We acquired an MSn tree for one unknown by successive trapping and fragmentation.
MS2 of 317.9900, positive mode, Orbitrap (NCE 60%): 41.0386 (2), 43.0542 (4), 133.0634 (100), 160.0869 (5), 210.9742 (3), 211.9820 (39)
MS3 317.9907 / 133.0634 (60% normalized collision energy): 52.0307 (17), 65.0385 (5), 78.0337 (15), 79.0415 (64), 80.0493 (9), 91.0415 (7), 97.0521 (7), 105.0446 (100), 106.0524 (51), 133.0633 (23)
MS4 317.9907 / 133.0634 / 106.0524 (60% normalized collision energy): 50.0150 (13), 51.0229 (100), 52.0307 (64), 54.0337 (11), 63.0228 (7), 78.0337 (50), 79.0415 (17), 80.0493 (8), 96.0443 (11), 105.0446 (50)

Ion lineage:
C10H13BrN3O2S+, minus C3H6BrO2S gives C7H7N3+, minus CHN gives C6H6N2+
{"adduct": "[M+H]+", "formula": "C10H12BrN3O2S", "smiles": "CC(C)S(=O)(=O)n1c(N)nc2ccc(Br)cc21", "name": "6-bromo-1-(isopropylsulfonyl)-1H-benzimidazol-2-amine"}
